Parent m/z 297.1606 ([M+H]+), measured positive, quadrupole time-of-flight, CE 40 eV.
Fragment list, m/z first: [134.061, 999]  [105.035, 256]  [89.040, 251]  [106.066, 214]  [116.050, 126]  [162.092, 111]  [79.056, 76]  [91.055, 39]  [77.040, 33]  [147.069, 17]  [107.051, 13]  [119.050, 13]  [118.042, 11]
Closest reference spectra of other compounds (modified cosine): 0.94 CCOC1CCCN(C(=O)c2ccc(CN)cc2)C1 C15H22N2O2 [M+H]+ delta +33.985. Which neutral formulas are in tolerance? C18H20N2O2 (+2.9 ppm), C8H18F2N8O2 (+4.2 ppm), C13H21ClN6 (+5.7 ppm), C14H26ClFO3 (-7.2 ppm), C15H24N2O2S (-8.5 ppm); 23 CHNOPSFCl formulas within 10 ppm. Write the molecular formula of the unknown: C18H20N2O2. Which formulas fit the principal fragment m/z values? 162.092 C10H12NO+; 134.061 C8H8NO+; 116.050 C8H6N+; 106.066 C7H8N+; 105.035 C7H5O+; 91.055 C7H7+; 89.040 C7H5+; 79.056 C6H7+. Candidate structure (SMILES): Cc1ccc2c(c1)OC(C)CN2C(=O)c1ccc(CN)cc1.
